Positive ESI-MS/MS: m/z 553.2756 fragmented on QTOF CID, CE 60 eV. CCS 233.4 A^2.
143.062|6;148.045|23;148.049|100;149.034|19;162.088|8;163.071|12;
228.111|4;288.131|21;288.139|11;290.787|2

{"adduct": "[2M+Na]+", "formula": "C13H19N3O3", "fragments": "288.131 C13H19N3NaO3+, 228.111 C11H15N3NaO+, 148.049 C5H7N3NaO+", "smiles": "Cc1cc(C(=O)NC2(CC(=O)O)CCCCC2)n[nH]1", "name": "2-[1-(5-methyl-1H-pyrazole-3-amido)cyclohexyl]acetic acid"}
